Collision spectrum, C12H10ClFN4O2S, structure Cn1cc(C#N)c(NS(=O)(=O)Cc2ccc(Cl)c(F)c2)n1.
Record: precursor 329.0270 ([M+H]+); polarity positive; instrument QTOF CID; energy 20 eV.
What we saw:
(135.068) 46
(143.007) 100
(265.066) 53
Collision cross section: 163.9
